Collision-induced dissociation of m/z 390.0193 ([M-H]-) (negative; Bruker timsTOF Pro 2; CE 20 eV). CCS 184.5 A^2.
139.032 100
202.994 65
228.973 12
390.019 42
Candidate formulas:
C16H13ClF3NO3S (+2.3 ppm), C11H16ClF2N3O4S2 (+6.9 ppm), C13H7FN7O5P (+9.1 ppm); 202 CHNOPSFCl formulas within 10 ppm
MolecularFormula:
C16H13ClF3NO3S
What's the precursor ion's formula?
C16H12ClF3NO3S-
Annotated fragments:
228.973 C9H6ClO3S-; 202.994 C8H8ClO2S-
What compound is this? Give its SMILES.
Clc1ccc(CS(=O)(=O)CC(=O)Nc2cccc(C(F)(F)F)c2)cc1
